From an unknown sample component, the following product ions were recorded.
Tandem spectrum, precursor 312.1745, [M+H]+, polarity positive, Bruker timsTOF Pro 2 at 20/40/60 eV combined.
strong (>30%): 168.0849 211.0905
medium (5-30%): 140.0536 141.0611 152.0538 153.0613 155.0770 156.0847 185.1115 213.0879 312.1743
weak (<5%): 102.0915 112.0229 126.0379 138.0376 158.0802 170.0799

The [M+H]+ assignment implies a neutral mass of 312.1745 - 1.0073 = 311.1672 Da.
10 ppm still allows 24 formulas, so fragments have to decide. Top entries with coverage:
C15H25N3O2S +1.5 ppm, 95%
C8H22FN9OS +6.5 ppm, 90%
C13H24F3N3S +9.4 ppm, 48%
Note: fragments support C15H25N3O2S best. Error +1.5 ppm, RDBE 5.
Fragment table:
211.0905 C10H15N2OS+, loss of C5H11NO
185.1115 C9H17N2S+, loss of C6H9NO2
168.0849 C9H14NS+, loss of C6H12N2O2
156.0847 C8H14NS+, loss of C7H12N2O2
155.0770 C8H13NS+, loss of C7H13N2O2
153.0613 C8H11NS+, loss of C7H15N2O2
152.0538 C8H10NS+, loss of C7H16N2O2
141.0611 C7H11NS+, loss of C8H15N2O2
140.0536 C7H10NS+, loss of C8H16N2O2
Assign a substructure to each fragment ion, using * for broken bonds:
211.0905 *C(=O)NCCc1nc(C(C)(C)C)cs1
185.1115 *NCCc1nc(C(C)(C)C)cs1
168.0849 *CCc1nc(C(C)(C)C)cs1
156.0847 *Cc1nc(C(C)(C)C)cs1
Compound: CC(C)(C)c1csc(CCNC(=O)NC2CCOCC2)n1; Formula: C15H25N3O2S
